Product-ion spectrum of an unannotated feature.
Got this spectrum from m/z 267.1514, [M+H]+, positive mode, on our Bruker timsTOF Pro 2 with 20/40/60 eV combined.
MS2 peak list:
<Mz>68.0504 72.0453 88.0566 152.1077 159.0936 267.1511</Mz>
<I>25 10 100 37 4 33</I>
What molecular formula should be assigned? C14H19FN2O2. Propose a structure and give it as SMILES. N1CC(F)CC1C(=O)NCCOc1ccccc1C.
